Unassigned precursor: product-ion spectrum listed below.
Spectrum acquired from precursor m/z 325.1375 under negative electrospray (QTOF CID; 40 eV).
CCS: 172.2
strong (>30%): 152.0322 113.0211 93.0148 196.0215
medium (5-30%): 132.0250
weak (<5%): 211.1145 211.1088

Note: [M-H]- assumed; M = 325.1375 + 1.0073 = 326.1448 Da.
Neutral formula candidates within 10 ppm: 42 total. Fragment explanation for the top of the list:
C11H26N4O3S2 +0.4 ppm, 82%
C16H20F2N2O3 +1.8 ppm, 100%
C13H27ClN2O3S +5.2 ppm, 82%
C14H17F3N6 -5.8 ppm, 85%
Annotation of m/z 196.0215 as C9H4F2NO2- requires C16H20F2N2O3; C14H17F3N6 cannot supply it.
Fragment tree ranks C16H20F2N2O3 first (+1.8 ppm, RDBE 7).
Here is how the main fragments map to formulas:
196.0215 C9H4F2NO2-, loss of C7H15NO
152.0322 C8H4F2N-, loss of C8H15NO3
132.0250 C8H3FN-, loss of C8H16FNO3
113.0211 C6H3F2-, loss of C10H16N2O3
93.0148 C6H2F-, loss of C10H17FN2O3
Pieces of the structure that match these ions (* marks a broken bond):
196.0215 *C(=O)CNC(=O)c1cc(F)cc(F)c1
113.0211 *c1cc(F)cc(F)c1
So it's COCC1CCCN(C(=O)CNC(=O)c2cc(F)cc(F)c2)C1, which fits C16H20F2N2O3.
